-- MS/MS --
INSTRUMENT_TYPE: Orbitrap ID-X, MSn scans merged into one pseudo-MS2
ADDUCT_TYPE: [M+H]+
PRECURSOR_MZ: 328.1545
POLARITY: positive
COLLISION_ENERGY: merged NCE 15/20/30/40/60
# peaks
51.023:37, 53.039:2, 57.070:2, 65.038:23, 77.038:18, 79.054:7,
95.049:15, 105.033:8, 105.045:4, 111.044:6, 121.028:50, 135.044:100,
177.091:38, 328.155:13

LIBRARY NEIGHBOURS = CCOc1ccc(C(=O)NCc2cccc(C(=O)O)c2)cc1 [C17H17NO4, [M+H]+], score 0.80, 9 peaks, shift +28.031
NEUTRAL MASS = 327.1471
FORMULA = C19H21NO4
PRECURSOR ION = C19H22NO4+
DIAGNOSTIC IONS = 135.044 = methylenedioxybenzyl or methoxybenzoyl; 105.033 = benzoyl; 77.038 = phenyl; 57.070 = butyl cation
SMILES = CCCCOc1ccc(C(=O)NCc2ccc3c(c2)OCO3)cc1
